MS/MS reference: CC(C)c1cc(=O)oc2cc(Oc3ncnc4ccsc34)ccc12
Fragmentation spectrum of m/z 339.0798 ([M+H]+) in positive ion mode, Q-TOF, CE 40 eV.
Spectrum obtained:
70.995 3
98.006 12
116.062 2
126.001 100
131.086 7
144.058 5
153.012 12
159.081 3
172.052 3
177.012 4
187.076 5
214.087 10
268.065 4
295.055 8
296.062 13
311.086 5
323.050 3
324.056 9
339.081 48
CCS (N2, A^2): 187.7
